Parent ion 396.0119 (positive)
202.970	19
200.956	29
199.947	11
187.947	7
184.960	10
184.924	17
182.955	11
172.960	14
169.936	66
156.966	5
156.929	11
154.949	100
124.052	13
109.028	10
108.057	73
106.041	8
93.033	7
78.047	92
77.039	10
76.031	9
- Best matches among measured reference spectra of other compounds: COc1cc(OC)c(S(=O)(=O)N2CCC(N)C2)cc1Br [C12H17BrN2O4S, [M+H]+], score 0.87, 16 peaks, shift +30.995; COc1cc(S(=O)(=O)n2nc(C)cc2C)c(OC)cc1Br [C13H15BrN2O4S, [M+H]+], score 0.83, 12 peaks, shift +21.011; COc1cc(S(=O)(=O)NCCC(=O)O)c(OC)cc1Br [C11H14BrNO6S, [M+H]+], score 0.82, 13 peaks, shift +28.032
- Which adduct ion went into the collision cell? [M+H]+
- Deduce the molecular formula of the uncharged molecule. C13H18BrNO6S
- Give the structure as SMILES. COc1cc(S(=O)(=O)N(CC(=O)O)C(C)C)c(OC)cc1Br
- Instrument: Bruker timsTOF Pro 2
- Which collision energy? 60 eV
- CCS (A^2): 174.9
